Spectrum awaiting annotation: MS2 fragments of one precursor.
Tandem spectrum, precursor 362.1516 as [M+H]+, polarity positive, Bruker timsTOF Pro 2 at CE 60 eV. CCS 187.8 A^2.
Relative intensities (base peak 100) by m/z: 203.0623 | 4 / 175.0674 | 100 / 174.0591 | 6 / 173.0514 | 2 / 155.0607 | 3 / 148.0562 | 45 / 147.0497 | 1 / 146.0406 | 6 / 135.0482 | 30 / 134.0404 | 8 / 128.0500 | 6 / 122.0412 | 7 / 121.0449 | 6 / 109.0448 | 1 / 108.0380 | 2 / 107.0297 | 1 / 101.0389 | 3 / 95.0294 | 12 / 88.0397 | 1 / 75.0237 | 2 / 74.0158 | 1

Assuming [M+H]+, what neutral mass results? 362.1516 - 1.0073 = 361.1443 Da.
Mass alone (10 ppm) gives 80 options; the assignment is C18H20FN3O4, error +1.5 ppm, RDBE 10.
My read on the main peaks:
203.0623 C11H8FN2O+, loss of C7H13NO3
175.0674 C10H8FN2+, loss of C8H13NO4
174.0591 C10H7FN2+, loss of C8H14NO4
146.0406 C9H5FN+, loss of C9H16N2O4
95.0294 C6H4F+, loss of C12H17N3O4
The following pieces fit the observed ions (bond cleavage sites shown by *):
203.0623 *C(=O)Cc1ccn(-c2ccc(F)cc2)n1
175.0674 *Cc1ccn(-c2ccc(F)cc2)n1
174.0591 *Cc1ccn(-c2ccc(F)cc2)n1
95.0294 *c1ccc(F)cc1
Name: 2-{2-[1-(4-fluorophenyl)-1H-pyrazol-3-yl]-N-(oxan-4-yl)acetamido}acetic acid; Formula: C18H20FN3O4; SMILES: O=C(O)CN(C(=O)Cc1ccn(-c2ccc(F)cc2)n1)C1CCOCC1
